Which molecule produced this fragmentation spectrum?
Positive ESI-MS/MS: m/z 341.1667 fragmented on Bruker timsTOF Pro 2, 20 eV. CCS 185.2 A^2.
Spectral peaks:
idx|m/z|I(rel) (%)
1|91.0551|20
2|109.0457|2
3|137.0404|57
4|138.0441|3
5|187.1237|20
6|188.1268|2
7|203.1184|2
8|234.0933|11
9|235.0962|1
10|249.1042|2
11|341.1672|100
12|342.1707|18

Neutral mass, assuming [M+H]+: 341.1667 - 1.0073 = 340.1594 Da.
Elemental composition C20H21FN2O2 (+2.1 ppm, RDBE 11), picked from 47 formulas within 10 ppm.
Diagnostic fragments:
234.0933 C13H13FNO2+, loss of C7H9N
137.0404 C8H6FO+, loss of C12H16N2O
Possible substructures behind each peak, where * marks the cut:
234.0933 *C(=O)C1CCN(C(=O)c2ccc(C)c(F)c2)C1
137.0404 *C(=O)c1ccc(C)c(F)c1
Output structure Cc1ccc(C(=O)N2CCC(C(=O)NCc3ccccc3)C2)cc1F, formula C20H21FN2O2.
